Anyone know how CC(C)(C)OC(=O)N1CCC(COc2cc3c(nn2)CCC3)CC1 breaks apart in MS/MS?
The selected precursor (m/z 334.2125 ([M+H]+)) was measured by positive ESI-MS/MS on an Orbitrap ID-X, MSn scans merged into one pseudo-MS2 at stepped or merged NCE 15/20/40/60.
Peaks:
**big peaks, above 30% of base peak** 142.0860 [C7H12NO2+] 98.0963 [C6H12N+]
**mid-size peaks, 5-30%** 137.0707 [C7H9N2O+] 70.0651 [C4H8N+] 69.0698 [C5H9+] 56.0495 [C3H6N+] 44.0495 [C2H6N+] 41.0386 [C3H5+]
**small peaks, below 5%** 69.0573 [C4H7N+] 68.0494 [C4H6N+] 57.0697 [C4H9+] 42.0339 [C2H4N+]
